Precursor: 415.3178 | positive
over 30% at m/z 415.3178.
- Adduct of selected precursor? [M+H]+
- Proposed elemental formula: C23H38N6O
- Instrument: Orbitrap ID-X
- Which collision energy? NCE 20
